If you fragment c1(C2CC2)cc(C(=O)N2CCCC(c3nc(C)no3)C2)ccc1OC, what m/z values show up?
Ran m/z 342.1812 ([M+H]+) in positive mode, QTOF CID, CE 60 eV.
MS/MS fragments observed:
strong [> 30 %]: 91.054,104.062,115.055,131.050,132.057,175.076. medium [5–30 %]: 77.039,78.046,79.054,103.055,107.049,117.070,128.062,147.081,173.060.
Collision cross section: 184.0
